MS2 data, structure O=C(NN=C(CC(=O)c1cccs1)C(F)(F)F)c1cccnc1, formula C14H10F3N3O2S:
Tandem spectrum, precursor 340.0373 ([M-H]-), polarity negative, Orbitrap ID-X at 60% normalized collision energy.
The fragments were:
41.9982 : 14, 56.9801 : 14, 65.9982 : 9, 68.9954 : 12, 82.9957 : 32, 103.0298 : 100, 107.9910 : 9, 118.9957 : 9, 146.9905 : 13, 150.0016 : 13, 168.9924 : 11, 217.0046 : 20
